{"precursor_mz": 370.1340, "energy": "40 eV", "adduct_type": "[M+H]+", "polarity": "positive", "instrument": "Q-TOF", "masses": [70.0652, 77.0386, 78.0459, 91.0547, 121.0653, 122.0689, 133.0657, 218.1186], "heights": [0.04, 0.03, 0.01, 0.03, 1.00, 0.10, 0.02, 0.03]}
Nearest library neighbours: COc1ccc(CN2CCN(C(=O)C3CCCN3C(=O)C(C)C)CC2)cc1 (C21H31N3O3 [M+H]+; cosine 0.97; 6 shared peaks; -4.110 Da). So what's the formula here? C18H19N5O2S. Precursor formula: C18H20N5O2S+. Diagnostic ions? 121.0653 = methoxybenzyl; 91.0547 = benzyl/tropylium; 77.0386 = phenyl. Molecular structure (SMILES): COc1ccc(CN(C(=O)Cn2nnc(-c3cccs3)n2)C2CC2)cc1. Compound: N-cyclopropyl-N-[(4-methoxyphenyl)methyl]-2-[5-(thiophen-2-yl)-2H-1,2,3,4-tetrazol-2-yl]acetamide.
